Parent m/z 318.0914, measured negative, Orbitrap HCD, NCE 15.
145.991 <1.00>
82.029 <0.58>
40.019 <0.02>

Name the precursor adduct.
[M-H]-
Monoisotopic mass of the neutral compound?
319.0991
Elemental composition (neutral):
C15H17N3O3S
Structure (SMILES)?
n1ccc(CS(=O)(=O)N(CCC)Cc2ccc(C#N)cc2)o1
